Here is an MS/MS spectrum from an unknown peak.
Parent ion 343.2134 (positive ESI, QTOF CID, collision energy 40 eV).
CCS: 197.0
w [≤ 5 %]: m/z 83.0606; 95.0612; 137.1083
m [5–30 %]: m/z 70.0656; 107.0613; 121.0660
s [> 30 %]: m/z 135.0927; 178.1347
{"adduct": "[M+H]+", "neutral_mass": "342.2056", "formula": "C19H26N4O2", "rdbe": "9", "groups": "amide; methoxy; tertiary amine; benzene ring; piperidine; pyrazole", "smiles": "COc1cccc(CNC(=O)CN2CCC(c3cnn(C)c3)CC2)c1"}
